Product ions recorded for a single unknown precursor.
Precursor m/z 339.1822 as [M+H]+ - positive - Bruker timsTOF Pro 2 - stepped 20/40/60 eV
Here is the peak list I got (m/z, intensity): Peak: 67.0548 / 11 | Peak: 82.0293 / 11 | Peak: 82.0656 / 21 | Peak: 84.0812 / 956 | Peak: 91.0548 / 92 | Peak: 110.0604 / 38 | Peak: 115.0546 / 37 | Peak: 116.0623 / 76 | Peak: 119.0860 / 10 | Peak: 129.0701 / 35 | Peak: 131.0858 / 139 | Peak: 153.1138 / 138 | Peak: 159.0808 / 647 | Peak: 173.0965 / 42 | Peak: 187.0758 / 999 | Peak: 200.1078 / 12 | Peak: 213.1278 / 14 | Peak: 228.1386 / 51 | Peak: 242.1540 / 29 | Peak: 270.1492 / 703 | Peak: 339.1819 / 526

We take [M+H]+, so the intact neutral weighs 339.1822 - 1.0073 = 338.1749 Da.
Tolerance 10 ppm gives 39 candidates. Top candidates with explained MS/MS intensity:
C16H23FN4O3 -1.5 ppm, 99%
C10H24FN8O2P +1.6 ppm, 95%
C19H22N4O2 +1.9 ppm, 99%
C9H20F2N10O2 +3.1 ppm, 98%
Tie-break: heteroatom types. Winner C19H22N4O2 (+1.9 ppm, RDBE 11); runner-up C16H23FN4O3 needs more element kinds.
Going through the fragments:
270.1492 C17H20NO2+, loss of C2H3N3
187.0758 C12H11O2+, loss of C7H12N4
159.0808 C11H11O+, loss of C8H12N4O
131.0858 C10H11+, loss of C9H12N4O2
84.0812 C5H10N+, loss of C14H13N3O2; tetrahydropyridinium (piperidine type)
Product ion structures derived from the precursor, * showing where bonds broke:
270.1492 *C1CCCN(C(=O)Cc2coc3c(C)c(C)ccc23)C1
187.0758 *C(=O)Cc1coc2c(C)c(C)ccc12
159.0808 *Cc1coc2c(C)c(C)ccc12
84.0812 *C1CCCN(*)C1
Verdict: 2-(6,7-dimethyl-1-benzofuran-3-yl)-1-[3-(1H-1,2,4-triazol-1-yl)piperidin-1-yl]ethan-1-one, formula C19H22N4O2, SMILES Cc1ccc2c(CC(=O)N3CCCC(n4cncn4)C3)coc2c1C.
